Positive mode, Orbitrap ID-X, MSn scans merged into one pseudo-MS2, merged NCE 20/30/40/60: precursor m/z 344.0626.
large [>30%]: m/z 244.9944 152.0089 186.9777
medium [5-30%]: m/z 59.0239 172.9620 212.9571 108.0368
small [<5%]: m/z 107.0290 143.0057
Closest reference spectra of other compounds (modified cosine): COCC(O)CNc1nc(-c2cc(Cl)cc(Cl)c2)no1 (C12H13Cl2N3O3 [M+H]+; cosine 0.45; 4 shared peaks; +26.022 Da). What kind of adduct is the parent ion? [M+H]+. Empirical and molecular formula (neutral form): C14H15ClFN3O2S. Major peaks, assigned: 244.9944 C9H7ClFN2OS+, 212.9571 C9H3ClFOS+, 186.9777 C8H5ClFS+, 152.0089 C8H5FS+, 59.0239 CH3N2O+. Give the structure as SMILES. CCCCNC(=O)NNC(=O)c1sc2cc(F)ccc2c1Cl.
